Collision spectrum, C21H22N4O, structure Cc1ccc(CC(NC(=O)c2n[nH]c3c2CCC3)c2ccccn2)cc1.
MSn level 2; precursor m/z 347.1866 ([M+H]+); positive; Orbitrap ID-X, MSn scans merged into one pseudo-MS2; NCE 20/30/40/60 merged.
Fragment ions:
dominant, > 30 % | 196.1119 [C14H14N+] 181.0885 [C13H11N+]
intermediate, 5–30 % | 180.0807 [C13H10N+] 347.1860 [C21H23N4O+] 152.0619 194.0963 [C14H12N+]
minor, ≤ 5 % | 107.0602 [C6H7N2+] 96.0443 78.0338 [C5H4N+] 213.1387 [C14H17N2+]
